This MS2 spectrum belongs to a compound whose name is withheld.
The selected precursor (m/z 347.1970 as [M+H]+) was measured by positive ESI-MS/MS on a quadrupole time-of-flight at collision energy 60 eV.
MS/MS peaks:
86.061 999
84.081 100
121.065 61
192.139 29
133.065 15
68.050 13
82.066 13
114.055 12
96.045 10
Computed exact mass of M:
346.1893
Deduce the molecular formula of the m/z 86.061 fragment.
C4H8NO+
Q: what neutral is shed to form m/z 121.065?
C11H18N2O3
Formula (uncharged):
C19H26N2O4
Connectivity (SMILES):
COc1ccc(C2CCN(C(=O)C3CN(C(C)=O)CCO3)CC2)cc1
